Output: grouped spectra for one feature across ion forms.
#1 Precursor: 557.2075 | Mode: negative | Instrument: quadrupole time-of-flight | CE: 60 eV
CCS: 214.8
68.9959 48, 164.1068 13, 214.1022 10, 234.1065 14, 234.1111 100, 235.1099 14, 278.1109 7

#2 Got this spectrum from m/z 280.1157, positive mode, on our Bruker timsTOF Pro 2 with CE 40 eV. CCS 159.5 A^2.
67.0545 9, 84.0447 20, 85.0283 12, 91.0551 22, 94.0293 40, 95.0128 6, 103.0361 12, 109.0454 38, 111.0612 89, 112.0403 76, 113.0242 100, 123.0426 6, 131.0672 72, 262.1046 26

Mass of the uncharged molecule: 279.1074 from 557.2075 as [2M-H]-, 279.1084 from 280.1157 as [M+H]+.
Formula: C12H16F3NO3
Fragments: from the [2M-H]- precursor, 234.1111 C11H15F3NO-; 164.1068 C10H14NO-; 68.9959 CF3-
Smiles: O=C(O)C1CC1C(=O)NC(C1CCCC1)C(F)(F)F
